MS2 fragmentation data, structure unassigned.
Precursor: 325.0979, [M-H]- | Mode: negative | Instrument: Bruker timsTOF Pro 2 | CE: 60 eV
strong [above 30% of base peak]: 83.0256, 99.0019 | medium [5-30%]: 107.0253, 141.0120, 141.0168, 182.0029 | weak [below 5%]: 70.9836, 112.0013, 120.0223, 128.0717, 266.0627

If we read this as [M-H]-, the neutral should be 325.0979 + 1.0073 = 326.1052 Da.
formula_candidates=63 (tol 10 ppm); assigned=C13H18N4O4S; error=+0.9 ppm; rdbe=7
The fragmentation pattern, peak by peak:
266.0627 C11H12N3O3S-, loss of C2H5NO
182.0029 C6H4N3O2S-, loss of C7H13NO2
141.0120 C5H5N2OS-, loss of C8H12N2O3
107.0253 C5H3N2O-, loss of C8H14N2O3S
99.0019 C3H3N2S-, loss of C10H14N2O4
83.0256 C3H3N2O-, loss of C10H14N2O3S
Substructures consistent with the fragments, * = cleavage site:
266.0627 *c1nc(C(=O)NCC2(C(N)=O)CCOCC2)cs1
182.0029 *NC(=O)c1csc(NC(C)=O)n1
141.0120 *c1csc(NC(C)=O)n1
99.0019 *Nc1nc(*)cs1
What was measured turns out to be CC(=O)Nc1nc(C(=O)NCC2(C(N)=O)CCOCC2)cs1, i.e. C13H18N4O4S.
